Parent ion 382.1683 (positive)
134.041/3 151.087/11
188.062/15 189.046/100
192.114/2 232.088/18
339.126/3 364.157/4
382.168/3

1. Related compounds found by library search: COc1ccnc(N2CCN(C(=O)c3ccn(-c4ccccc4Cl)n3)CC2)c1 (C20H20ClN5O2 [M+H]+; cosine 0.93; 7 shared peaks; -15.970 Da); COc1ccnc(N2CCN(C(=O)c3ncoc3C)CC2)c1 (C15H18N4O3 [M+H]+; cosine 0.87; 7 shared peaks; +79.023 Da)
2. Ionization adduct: [M+H]+
3. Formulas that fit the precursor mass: C19H27NO5S (+0.1 ppm), C20H20FN5O2 (+2.4 ppm), C19H24FNO6 (+5.9 ppm), C25H20FN3 (-8.1 ppm), C20H25F2NO2S (+9.5 ppm); 80 CHNOPSFCl formulas within 10 ppm
4. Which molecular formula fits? C20H20FN5O2
5. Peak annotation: 364.157 C20H19FN5O+, 232.088 C12H11FN3O+, 189.046 C10H6FN2O+, 188.062 C10H7FN3+, 151.087 C8H11N2O+
6. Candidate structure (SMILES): COc1ccnc(N2CCN(C(=O)c3ccn(-c4cccc(F)c4)n3)CC2)c1
7. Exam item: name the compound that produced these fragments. 1-[1-(3-fluorophenyl)-1H-pyrazole-3-carbonyl]-4-(4-methoxypyridin-2-yl)piperazine
8. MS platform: Bruker timsTOF Pro 2
9. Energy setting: 40 eV
10. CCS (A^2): 188.6
